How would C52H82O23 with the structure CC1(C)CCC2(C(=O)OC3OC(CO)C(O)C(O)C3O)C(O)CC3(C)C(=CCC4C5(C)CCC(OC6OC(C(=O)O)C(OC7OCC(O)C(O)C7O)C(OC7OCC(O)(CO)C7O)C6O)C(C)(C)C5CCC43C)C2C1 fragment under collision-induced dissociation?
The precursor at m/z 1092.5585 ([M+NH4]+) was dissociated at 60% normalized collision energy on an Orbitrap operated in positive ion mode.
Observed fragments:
medium, 5-30%	67.054 69.033 97.028 105.069 109.101 121.101 135.117 145.101
large, >30%	81.070 95.085 107.085 119.085
